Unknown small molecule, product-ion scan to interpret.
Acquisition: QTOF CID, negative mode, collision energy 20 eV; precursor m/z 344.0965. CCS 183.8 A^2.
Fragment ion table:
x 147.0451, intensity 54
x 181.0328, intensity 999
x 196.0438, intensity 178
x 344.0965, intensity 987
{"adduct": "[M-H]-", "formula": "C18H19NO4S", "smiles": "O=S(=O)(NC(Cc1ccccc1)C(=O)O)c1ccc2c(c1)CCC2"}
